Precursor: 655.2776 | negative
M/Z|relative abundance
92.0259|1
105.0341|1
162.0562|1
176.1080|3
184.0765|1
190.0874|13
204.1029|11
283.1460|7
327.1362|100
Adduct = [2M-H]-
Neutral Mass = 328.1423
Formula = C18H20N2O4
Fragments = 327.1362 C18H19N2O4-; 283.1460 C17H19N2O2-; 204.1029 C12H14NO2-; 190.0874 C11H12NO2-; 176.1080 C11H14NO-
Groups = carboxylic acid; amide; benzene ring; pyridine
Smiles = c1ccc(OCc2cccnc2)cc1C(=O)NC(CCC)C(=O)O
Instrument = Bruker timsTOF Pro 2
Collision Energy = stepped 20/40/60 eV
Ccs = 252.6
